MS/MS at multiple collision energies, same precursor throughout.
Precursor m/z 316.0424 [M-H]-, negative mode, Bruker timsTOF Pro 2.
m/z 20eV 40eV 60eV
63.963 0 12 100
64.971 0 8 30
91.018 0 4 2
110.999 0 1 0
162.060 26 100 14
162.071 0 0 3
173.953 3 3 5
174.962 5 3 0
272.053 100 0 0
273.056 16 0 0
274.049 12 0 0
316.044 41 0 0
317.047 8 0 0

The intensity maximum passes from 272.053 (C12H15ClNO2S-) at low energy to 63.963 (O2S-) at high energy.
Annotated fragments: 272.053 C12H15ClNO2S-, 162.060 C6H12NO2S-, 64.971 HO2S-, 63.963 O2S-. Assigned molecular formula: C13H16ClNO4S. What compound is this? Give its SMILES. O=C(O)c1ccc(Cl)c(S(=O)(=O)N2CCCCCC2)c1. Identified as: 3-(azepane-1-sulfonyl)-4-chlorobenzoic acid.
